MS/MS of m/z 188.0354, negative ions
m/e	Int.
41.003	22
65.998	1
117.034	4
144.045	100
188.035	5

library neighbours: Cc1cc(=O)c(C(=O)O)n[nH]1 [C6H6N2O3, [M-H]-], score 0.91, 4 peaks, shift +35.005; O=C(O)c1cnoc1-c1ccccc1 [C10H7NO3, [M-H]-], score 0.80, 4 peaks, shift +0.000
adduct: [M-H]-
formula: C10H7NO3
fragments: 144.045 C9H6NO-
rdbe: 8
smiles: O=C(O)c1cnc(-c2ccccc2)o1
instrument: Orbitrap ID-X
collision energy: stepped or merged NCE 15/20/60
